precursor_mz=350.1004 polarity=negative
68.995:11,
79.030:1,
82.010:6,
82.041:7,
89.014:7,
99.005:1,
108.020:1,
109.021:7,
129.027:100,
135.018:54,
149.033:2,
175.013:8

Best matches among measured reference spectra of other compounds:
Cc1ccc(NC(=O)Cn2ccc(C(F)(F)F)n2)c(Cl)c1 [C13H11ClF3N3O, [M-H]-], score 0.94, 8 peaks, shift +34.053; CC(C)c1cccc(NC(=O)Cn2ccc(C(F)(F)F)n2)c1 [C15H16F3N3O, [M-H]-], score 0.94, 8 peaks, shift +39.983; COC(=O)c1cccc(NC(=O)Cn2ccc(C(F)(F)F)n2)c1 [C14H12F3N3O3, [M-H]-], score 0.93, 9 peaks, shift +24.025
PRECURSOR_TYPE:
[M+Cl]-
What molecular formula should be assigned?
C13H16F3N5O
Determine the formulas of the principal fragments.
175.013 C6H2F3N2O-; 135.018 C4H2F3N2-; 129.027 C5H3F2N2-; 82.041 C3H4N3-; 68.995 CF3-
Structure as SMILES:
CCCCn1nccc1NC(=O)Cn1ccc(C(F)(F)F)n1
Instrument:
Orbitrap ID-X
Which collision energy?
60% (normalized)
